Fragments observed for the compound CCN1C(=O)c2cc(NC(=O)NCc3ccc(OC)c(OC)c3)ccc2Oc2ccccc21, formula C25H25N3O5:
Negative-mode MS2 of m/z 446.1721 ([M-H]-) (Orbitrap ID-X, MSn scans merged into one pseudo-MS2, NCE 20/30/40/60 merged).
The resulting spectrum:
STRONG (> 30 %):
253.0978 [C15H13N2O2-]
MEDIUM (5–30 %):
446.1712 [C25H24N3O5-] / 224.0589 [C13H8N2O2-] / 225.1033 [C14H13N2O-]
WEAK (≤ 5 %):
226.0873 [C14H12NO2-] / 190.0870 / 223.0509 [C13H7N2O2-] / 200.0715 / 41.9984 [CNO-] / 52.0191 [C3H2N-]
